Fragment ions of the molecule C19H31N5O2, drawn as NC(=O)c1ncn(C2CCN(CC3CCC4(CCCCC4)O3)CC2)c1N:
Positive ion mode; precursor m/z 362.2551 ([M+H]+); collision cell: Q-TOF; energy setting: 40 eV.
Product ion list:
m/e  height
84.0813  25
93.0699  28
96.0818  31
98.0972  50
122.0975  70
135.1175  63
140.1085  56
194.1542  56
205.1096  37
218.1911  52
236.2019  999
345.2302  53
Collision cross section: 197.2
